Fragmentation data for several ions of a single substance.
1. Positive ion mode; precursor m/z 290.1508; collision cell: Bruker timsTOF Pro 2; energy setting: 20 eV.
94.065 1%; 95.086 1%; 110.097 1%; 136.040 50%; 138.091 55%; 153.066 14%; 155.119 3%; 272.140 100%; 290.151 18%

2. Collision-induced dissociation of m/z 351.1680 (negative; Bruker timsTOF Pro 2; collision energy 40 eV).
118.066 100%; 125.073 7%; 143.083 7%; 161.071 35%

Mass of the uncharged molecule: 306.1701 from 290.1508 as [M+H-NH3]+, 306.1698 from 351.1680 as [M+HCOO]-.
Q: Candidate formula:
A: C15H22N4O3
Q: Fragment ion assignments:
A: from the [M+HCOO]- precursor, 161.071 C9H9N2O-; 143.083 C6H11N2O2-; 125.073 C6H9N2O-; 118.066 C8H8N-
Q: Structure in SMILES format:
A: CC(NC(=O)NCC1CCCO1)c1ccc(NC(N)=O)cc1
